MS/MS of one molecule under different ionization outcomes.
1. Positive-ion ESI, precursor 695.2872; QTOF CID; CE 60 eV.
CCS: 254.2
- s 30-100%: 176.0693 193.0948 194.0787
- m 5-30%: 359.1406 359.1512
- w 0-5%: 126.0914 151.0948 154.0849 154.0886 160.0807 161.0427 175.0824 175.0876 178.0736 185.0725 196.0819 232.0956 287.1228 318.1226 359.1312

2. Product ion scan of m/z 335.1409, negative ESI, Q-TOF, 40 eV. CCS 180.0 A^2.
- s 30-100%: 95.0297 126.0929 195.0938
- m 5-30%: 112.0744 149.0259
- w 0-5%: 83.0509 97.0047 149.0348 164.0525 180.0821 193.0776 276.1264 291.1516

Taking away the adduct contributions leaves 336.1490 from 695.2872 as [2M+Na]+; 336.1482 from 335.1409 as [M-H]-.
Question: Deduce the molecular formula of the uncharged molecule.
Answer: C17H21FN2O4
Question: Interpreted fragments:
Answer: from the [M-H]- precursor, 291.1516 C16H20FN2O2-; 195.0938 C10H12FN2O-; 164.0525 C9H7FNO-; 126.0929 C7H12NO-; 95.0297 C6H4F-
Question: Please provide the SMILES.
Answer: CC(NC(=O)CN1CCCCCC1=O)(C(=O)O)c1ccc(F)cc1
